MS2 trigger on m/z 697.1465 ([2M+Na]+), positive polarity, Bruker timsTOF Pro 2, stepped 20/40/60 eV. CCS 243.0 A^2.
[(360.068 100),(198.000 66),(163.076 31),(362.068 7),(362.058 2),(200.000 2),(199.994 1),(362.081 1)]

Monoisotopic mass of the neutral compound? 337.0784
Neutral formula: C16H16FNO4S
Deduce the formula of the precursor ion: C32H32F2N2NaO8S2+
2D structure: c1(S(=O)(=O)NC(C)(C)c2ccc3c(c2)OCO3)cccc(F)c1
